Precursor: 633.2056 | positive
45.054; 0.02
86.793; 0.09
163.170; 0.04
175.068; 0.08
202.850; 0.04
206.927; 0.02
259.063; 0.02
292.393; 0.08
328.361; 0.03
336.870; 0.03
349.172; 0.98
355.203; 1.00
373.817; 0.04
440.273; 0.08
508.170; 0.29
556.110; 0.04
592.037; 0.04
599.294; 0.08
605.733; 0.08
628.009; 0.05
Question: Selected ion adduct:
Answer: [2M+Na]+
Question: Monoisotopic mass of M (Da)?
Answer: 305.1086
Question: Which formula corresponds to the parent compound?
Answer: C16H19NO3S
Question: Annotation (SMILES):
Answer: CCS(=O)(=O)c1ccccc1NCc1ccccc1CO
Question: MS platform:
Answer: Bruker timsTOF Pro 2
Question: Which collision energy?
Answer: 60 eV
Question: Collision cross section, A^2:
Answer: 281.4
